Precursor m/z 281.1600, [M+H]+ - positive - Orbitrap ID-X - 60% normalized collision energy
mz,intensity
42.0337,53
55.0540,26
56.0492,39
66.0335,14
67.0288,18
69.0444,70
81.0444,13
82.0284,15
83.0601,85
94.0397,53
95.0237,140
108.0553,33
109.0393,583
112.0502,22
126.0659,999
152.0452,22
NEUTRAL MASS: 280.1535
FRAGMENTS: 126.0659 C5H8N3O+, 109.0393 C5H5N2O+, 95.0237 C4H3N2O+, 94.0397 C4H4N3+, 83.0601 C4H7N2+, 69.0444 C3H5N2+, 56.0492 C3H6N+, 42.0337 C2H4N+
FORMULA: C13H20N4O3
GROUPS: methoxy, urea, pyrimidine
SMILES: COc1nccc(NC(=O)NC2CCOC(C)(C)C2)n1
